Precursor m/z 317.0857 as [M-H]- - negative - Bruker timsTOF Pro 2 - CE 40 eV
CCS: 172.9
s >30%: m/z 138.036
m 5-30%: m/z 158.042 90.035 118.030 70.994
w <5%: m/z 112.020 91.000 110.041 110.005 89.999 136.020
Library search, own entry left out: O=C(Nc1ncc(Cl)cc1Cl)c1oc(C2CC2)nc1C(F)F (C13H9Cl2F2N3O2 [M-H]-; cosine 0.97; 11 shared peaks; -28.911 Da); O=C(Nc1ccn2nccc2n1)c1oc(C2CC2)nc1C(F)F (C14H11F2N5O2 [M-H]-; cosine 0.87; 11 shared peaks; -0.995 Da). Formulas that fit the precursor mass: C15H12F2N4O2 (+0.5 ppm), C17H18O4S (+1.2 ppm), C10H15F5N4S (-2.5 ppm), C7H17ClF2N8S (-7.5 ppm); 68 CHNOPSFCl formulas within 10 ppm. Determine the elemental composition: C15H12F2N4O2. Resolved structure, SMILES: O=C(Nc1cccc2nccn12)c1oc(C2CC2)nc1C(F)F.
